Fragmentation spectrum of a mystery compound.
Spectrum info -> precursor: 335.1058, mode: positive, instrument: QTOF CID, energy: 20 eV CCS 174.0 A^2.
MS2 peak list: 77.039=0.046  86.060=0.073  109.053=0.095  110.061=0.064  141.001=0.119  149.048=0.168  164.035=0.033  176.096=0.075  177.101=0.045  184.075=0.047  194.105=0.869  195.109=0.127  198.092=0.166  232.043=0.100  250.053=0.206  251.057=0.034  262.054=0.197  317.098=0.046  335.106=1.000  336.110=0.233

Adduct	[M+H]+
Formula	C16H18N2O4S
Smiles	CCNC(=O)COc1cccc(NS(=O)(=O)c2ccccc2)c1
Name	2-(3-benzenesulfonamidophenoxy)-N-ethylacetamide
